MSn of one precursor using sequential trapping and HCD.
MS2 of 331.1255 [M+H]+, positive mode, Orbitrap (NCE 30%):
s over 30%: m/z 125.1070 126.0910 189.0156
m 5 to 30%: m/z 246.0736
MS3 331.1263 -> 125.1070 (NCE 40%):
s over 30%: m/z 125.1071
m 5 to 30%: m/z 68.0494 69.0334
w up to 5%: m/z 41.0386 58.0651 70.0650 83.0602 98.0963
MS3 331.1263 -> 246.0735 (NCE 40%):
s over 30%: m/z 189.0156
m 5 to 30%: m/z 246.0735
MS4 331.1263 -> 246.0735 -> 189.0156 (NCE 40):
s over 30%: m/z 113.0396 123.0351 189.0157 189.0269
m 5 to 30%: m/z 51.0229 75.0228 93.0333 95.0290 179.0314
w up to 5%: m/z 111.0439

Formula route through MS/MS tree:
C15H18F3N2O3+ -(C8H5F3O3)-> C7H13N2+
C15H18F3N2O3+ -(C4H7NO)-> C11H11F3NO2+ -(C3H7N)-> C8H4F3O2+
Question: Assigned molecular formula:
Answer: C15H17F3N2O3
Question: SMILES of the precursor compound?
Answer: c1cc(OC(F)(F)F)ccc1C(=O)NC(C)CN1CCCC1=O
